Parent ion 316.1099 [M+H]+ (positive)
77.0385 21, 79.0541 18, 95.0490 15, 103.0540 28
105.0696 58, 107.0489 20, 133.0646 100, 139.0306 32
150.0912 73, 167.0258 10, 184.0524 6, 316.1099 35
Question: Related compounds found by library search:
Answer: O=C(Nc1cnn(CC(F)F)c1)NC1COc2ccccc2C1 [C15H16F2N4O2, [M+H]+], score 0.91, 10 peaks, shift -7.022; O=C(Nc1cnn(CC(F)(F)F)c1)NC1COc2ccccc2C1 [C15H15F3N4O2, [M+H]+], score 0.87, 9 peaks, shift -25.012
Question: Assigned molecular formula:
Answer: C18H18ClNO2
Question: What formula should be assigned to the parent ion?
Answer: C18H19ClNO2+
Question: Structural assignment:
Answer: c1cccc2c1C(CNC(=O)CCc1cccc(Cl)c1)CO2
Question: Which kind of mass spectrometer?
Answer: Orbitrap ID-X, MSn scans merged into one pseudo-MS2
Question: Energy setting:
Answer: merged NCE 20/30/40/60
